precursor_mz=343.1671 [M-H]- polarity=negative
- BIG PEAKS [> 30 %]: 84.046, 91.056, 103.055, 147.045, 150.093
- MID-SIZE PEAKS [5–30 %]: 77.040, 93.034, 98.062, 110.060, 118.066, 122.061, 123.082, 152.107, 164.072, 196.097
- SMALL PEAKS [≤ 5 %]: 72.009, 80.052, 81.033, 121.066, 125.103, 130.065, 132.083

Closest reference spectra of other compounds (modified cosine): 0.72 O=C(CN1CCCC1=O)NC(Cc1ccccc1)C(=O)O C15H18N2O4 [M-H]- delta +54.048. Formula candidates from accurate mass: C10H26FN6O4P (+1.9 ppm), C19H24N2O4 (+2.2 ppm), C15H30ClFO5 (-6.4 ppm), C13H29ClN2O6 (+8.6 ppm), C12H29N2O7P (+9.1 ppm); 52 CHNOPSFCl formulas within 10 ppm. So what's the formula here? C19H24N2O4. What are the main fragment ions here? 150.093 C9H12NO-; 147.045 C9H7O2-; 103.055 C8H7-; 91.056 C7H7-; 84.046 C4H6NO-. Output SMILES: O=C(NC(Cc1ccccc1)C(=O)O)C1CCN(C(=O)C2CC2)CC1. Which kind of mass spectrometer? Bruker timsTOF Pro 2. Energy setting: 60 eV. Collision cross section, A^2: 189.9.
